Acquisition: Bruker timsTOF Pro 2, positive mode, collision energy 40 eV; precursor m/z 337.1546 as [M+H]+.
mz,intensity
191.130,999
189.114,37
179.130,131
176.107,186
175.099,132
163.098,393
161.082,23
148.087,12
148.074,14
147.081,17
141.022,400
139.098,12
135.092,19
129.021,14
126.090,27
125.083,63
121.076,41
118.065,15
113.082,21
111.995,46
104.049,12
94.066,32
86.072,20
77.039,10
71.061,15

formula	C15H21ClN6O
smiles	n1nc(C2CC(O)C(CNc3ccc(Cl)cn3)C2)[nH]c1N(C)C
